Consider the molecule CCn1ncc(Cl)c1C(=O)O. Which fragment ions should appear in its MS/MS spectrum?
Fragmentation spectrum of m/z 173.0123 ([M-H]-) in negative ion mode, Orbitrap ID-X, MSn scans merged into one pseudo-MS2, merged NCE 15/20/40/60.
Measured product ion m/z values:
129.0220 | 27 = C5H6ClN2- / 102.0114 | 10 / 100.9910 | 100 = C3H2ClN2- / 73.9801 | 10
72.9722 | 28 / 65.0143 | 6 = C3HN2-
